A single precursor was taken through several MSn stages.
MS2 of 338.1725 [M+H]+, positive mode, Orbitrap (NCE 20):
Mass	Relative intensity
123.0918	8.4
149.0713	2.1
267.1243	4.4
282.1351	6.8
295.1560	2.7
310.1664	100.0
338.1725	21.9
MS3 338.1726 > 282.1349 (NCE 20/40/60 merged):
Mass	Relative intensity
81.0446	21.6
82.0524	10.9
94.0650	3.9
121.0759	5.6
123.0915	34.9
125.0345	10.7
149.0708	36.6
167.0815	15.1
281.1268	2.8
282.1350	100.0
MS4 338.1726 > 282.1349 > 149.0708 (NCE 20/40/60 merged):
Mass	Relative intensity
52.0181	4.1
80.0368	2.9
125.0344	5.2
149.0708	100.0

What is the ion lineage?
C17H20N7O+ -(C2H4N2)-> C15H16N5O+ -(C7H7N3)-> C8H9N2O+
Neutral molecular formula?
C17H19N7O
Resolved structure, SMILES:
CCn1nnnc1-c1cccc(NC(=O)c2cnc3n2CCCC3)c1
